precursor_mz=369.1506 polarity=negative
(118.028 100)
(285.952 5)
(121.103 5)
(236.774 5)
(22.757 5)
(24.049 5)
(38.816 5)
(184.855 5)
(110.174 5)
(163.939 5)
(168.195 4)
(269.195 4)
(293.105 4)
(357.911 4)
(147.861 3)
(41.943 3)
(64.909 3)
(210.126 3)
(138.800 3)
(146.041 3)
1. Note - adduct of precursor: [M-H]-
2. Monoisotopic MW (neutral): 370.1576
3. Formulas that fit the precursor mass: C18H22N6OS (+0.8 ppm), C17H24ClFN4O2 (+1.9 ppm), C19H27ClO5 (+8.6 ppm); 84 CHNOPSFCl formulas within 10 ppm
4. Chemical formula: C18H22N6OS
5. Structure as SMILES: CCc1cc2c(NCC3CC(=O)N(C)C3c3cnn(C)c3)ncnc2s1
6. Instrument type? Bruker timsTOF Pro 2
7. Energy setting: 60 eV
8. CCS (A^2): 194.8
